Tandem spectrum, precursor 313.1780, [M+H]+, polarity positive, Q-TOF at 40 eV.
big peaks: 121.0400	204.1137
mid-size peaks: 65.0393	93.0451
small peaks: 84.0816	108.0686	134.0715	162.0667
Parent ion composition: C16H21N6O+
Assign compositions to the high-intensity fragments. 204.1137 C11H14N3O+, 121.0400 C6H5N2O+, 93.0451 C5H5N2+
Assigned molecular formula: C16H20N6O
In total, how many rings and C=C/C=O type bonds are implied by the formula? 10
Connectivity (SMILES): Cc1nnccc1C(=O)N1CCCC1Cn1cc(C2CC2)nn1
